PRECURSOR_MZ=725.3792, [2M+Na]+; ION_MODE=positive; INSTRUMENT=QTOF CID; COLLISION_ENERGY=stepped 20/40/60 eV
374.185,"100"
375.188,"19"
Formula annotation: C21H25N3O2. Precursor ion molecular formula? C42H50N6NaO4+.
